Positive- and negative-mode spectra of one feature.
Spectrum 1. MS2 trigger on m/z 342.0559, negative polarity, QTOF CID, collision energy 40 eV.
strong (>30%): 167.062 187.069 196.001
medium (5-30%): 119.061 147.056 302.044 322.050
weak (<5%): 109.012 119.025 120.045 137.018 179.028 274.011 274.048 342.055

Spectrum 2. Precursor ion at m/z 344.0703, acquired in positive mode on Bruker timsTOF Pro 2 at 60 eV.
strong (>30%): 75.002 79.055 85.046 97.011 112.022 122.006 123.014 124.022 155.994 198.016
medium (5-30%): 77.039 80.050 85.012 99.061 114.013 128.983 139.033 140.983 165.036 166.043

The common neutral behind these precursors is 343.0632 from 342.0559 as [M-H]-, 343.0630 from 344.0703 as [M+H]+.
1. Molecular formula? C14H15F2N3OS2
2. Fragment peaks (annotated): from the [M-H]- precursor, 322.050 C14H13FN3OS2-, 302.044 C14H12N3OS2-, 274.011 C12H8N3OS2-, 196.001 C7H6N3S2-
3. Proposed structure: Cc1ccsc1-c1nsc(NC(=O)CC2CCCC2(F)F)n1
4. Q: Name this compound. 2-(2,2-difluorocyclopentyl)-N-[3-(3-methylthiophen-2-yl)-1,2,4-thiadiazol-5-yl]acetamide
